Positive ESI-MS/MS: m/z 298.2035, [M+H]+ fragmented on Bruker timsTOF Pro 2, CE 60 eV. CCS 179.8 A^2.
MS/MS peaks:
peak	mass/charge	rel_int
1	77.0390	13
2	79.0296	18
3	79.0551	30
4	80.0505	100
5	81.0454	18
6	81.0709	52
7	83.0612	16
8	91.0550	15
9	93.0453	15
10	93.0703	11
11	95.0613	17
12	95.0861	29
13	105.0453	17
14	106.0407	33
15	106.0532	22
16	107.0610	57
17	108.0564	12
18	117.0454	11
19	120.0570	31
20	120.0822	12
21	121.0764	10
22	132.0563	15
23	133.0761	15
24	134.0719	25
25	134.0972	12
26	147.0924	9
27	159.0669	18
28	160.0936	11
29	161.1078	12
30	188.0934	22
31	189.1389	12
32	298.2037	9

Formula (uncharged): C17H23N5. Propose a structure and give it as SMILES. Cc1nccn1-c1cncc(N2CCC3(CCCC3)CC2)n1.
